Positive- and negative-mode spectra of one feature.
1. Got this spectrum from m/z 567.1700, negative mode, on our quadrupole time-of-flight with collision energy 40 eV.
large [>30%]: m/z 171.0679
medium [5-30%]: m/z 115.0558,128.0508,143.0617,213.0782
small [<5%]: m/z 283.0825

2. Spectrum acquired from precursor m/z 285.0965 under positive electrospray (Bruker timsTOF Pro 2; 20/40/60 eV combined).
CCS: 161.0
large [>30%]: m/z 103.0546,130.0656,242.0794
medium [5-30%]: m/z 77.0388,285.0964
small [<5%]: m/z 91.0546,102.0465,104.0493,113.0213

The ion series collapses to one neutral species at 284.0886 from 567.1700 as [2M-H]-, 284.0892 from 285.0965 as [M+H]+.
Q: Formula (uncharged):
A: C12H11F3N4O
Q: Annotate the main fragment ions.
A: from the [M+H]+ precursor, 103.0546 C8H7+, 77.0388 C6H5+
Q: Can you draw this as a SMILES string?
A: OC(Cn1nnnc1C=Cc1ccccc1)C(F)(F)F
